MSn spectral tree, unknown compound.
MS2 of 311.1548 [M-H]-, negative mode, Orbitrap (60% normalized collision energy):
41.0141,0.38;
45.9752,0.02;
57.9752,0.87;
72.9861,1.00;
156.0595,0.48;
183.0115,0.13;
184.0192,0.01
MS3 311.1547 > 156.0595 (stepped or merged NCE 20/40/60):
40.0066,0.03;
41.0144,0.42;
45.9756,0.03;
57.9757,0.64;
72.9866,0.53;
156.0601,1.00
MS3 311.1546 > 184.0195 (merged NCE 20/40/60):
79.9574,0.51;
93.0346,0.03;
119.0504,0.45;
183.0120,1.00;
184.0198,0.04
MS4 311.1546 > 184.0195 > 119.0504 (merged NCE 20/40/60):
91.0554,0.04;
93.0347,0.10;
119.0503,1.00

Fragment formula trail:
C14H23N4O2S- -(C8H13NO2)-> C6H10N3S-
Formula: C14H24N4O2S
Smiles: CC1(C)CC(NC(=O)Nc2nnc(C(C)(C)C)s2)CCO1
